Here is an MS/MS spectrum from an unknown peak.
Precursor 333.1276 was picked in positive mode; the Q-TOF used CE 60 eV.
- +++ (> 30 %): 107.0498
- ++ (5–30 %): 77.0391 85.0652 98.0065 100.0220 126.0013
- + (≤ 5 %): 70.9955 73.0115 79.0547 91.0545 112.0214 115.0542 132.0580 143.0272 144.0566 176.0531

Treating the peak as [M+H]+ leaves a neutral of 333.1276 - 1.0073 = 332.1203 Da.
Formula: C17H20N2O3S, +2.6 ppm, RDBE 9 (one of 75 candidates at 10 ppm).
Peak-by-peak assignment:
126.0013 C5H4NOS+, loss of C12H17NO2
107.0498 C7H7O+, loss of C10H14N2O2S; hydroxybenzyl
100.0220 C4H6NS+, loss of C13H15NO3
85.0652 C5H9O+, loss of C12H12N2O2S
77.0391 C6H5+, loss of C11H16N2O3S; phenyl
Observed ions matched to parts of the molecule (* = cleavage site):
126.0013 *C(=O)c1scnc1C
100.0220 *c1scnc1C
85.0652 *CC1CCCO1
77.0391 *c1ccc(*)cc1
Compound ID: 4-methyl-N-({4-[(oxolan-2-yl)methoxy]phenyl}methyl)-1,3-thiazole-5-carboxamide; molecular formula C17H20N2O3S; SMILES Cc1ncsc1C(=O)NCc1ccc(OCC2CCCO2)cc1
